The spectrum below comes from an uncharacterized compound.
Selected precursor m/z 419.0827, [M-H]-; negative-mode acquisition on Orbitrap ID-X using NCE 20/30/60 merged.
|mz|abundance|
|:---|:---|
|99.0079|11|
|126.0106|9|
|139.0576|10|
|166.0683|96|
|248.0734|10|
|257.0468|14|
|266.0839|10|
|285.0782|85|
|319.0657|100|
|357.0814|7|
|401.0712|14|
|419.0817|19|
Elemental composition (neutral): C20H21ClN2O4S. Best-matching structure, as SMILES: CC1CCc2c(sc(NC(=O)CCC(=O)O)c2C(=O)Nc2ccc(Cl)cc2)C1. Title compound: 4-({3-[(4-chloroanilino)carbonyl]-6-methyl-4,5,6,7-tetrahydro-1-benzothien-2-yl}amino)-4-oxobutanoic acid.
